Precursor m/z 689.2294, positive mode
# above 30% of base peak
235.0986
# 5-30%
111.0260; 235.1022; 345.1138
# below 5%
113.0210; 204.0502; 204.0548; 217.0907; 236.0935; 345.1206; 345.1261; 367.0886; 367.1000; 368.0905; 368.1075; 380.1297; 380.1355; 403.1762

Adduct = [2M+H]+
Formula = C17H17FN4OS
Fragments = 111.0260 C6H7S+
Groups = amide, benzene ring, thiophene, aryl fluoride
Smiles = Cc1nc(C(=O)N(C)C(C)c2cccs2)nn1-c1ccc(F)cc1
Instrument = Bruker timsTOF Pro 2
Collision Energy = 40 eV
Ccs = 260.8
